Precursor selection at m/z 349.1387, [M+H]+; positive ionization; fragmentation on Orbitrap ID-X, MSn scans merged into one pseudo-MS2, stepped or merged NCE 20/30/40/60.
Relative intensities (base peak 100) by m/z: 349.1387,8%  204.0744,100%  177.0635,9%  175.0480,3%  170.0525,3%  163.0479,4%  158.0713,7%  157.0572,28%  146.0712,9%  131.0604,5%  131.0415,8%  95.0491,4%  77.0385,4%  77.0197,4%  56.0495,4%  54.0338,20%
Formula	C16H15F3N6
Groups	tertiary amine, benzene ring, pyrazole, trifluoromethyl
Smiles	n1(-c2ccccc2)cnnc1CN1CCn2nc(C(F)(F)F)cc2C1
